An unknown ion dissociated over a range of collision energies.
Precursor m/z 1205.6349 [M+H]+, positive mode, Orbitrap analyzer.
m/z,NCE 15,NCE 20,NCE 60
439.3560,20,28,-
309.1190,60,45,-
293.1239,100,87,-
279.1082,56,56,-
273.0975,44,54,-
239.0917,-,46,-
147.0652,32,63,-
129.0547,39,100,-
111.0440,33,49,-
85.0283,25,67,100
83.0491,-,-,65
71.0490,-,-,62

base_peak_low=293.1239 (C12H21O8+); base_peak_high=85.0283 (C4H5O2+)
{"fragments": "309.1190 C12H21O9+; 293.1239 C12H21O8+; 279.1082 C11H19O8+; 273.0975 C12H17O7+; 147.0652 C6H11O4+; 129.0547 C6H9O3+; 111.0440 C6H7O2+; 85.0283 C4H5O2+", "formula": "C59H96O25", "np_class": "Terpenoids > Triterpenoids", "smiles": "O1C(COC2OC(CO)C(OC3OC(C)C(O)C(O)C3O)C(O)C2O)C(O)C(O)C(O)C1OC(=O)C12CCC(C(=C)C)C1C1CCC3C4(C)CCC(OC5OCC(O)C(O)C5OC5OC(C)C(O)C(O)C5O)C(C)(C)C4CCC3(C)C1(C)CC2", "name": "Cussosaponin C"}
